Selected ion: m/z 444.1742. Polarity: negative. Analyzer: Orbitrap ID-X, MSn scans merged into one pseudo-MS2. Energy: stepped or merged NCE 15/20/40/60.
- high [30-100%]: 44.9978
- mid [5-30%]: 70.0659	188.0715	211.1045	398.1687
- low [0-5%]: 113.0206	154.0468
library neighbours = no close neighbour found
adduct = [M+HCOO]-
formula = C22H23F2N3O2
neutral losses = CH2O2 (formic acid from the adduct) to 398.1687
smiles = CN1CC(C(=O)N2CCCN(c3ccc(F)c(F)c3)CC2)c2ccccc2C1=O
name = 4-[4-(3,4-difluorophenyl)-1,4-diazepane-1-carbonyl]-2-methyl-1,2,3,4-tetrahydroisoquinolin-1-one
